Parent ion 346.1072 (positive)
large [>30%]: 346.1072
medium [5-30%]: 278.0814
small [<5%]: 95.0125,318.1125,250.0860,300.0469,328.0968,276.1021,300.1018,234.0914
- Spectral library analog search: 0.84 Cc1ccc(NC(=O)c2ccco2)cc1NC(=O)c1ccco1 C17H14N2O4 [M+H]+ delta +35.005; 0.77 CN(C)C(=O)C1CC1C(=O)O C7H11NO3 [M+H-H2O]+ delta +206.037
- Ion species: [M+H]+
- What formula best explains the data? C21H15NO4
- Fragmentation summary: 278.0814 C17H12NO3+, 95.0125 C5H3O2+
- Structure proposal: Cc1cc(NC(=O)c2ccco2)ccc1-c1cc2ccccc2oc1=O
- Can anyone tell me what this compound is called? N-[3-methyl-4-(2-oxo-2H-chromen-3-yl)phenyl]-2-furamide
- Instrument: Orbitrap ID-X
- Which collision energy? NCE 20
